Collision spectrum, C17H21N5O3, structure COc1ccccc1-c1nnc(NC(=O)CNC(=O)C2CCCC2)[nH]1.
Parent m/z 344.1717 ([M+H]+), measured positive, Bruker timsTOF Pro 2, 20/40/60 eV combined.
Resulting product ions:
191.0934; 100 <C9H11N4O+> | 176.0699; 21 | 344.1722; 14 <C17H22N5O3+> | 69.0699; 9 <C5H9+> | 248.1145; 6 <C11H14N5O2+> | 97.0650; 5 <C6H9O+> | 154.0865; 3 <C8H12NO2+> | 98.0967; 3 <C6H12N+> | 126.0914; 2 <C7H12NO+> | 120.0449; 2 <C7H6NO+>
Ion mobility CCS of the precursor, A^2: 187.8
